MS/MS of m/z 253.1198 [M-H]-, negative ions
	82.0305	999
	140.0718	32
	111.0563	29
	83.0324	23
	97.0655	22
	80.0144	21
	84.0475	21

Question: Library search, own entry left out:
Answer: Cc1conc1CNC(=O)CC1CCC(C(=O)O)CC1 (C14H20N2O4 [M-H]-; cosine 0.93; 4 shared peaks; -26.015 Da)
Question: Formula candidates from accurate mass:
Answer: C12H18N2O4 (+1.7 ppm), C10H23FN2S2 (-6.3 ppm), C12H21ClF2O (+8.6 ppm); 15 CHNOPSFCl formulas within 10 ppm
Question: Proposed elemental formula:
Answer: C12H18N2O4
Question: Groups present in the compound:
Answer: carboxylic acid; amide
Question: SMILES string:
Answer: O=C(CC(C)(C)CC(=O)O)NCc1nocc1C
Question: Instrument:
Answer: Bruker timsTOF Pro 2
Question: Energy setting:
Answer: 40 eV
Question: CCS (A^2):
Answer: 159.2
